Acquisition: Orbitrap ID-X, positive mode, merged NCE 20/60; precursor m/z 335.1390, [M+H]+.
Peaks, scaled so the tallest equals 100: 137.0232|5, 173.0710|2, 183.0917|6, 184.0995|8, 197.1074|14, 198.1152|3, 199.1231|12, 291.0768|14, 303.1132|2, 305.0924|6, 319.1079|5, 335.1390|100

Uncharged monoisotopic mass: 334.1317. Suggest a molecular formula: C20H18N2O3. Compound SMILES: CC(C)c1oc2cc(O)ccc2c(=O)c1-c1nc2ccccc2n1C.
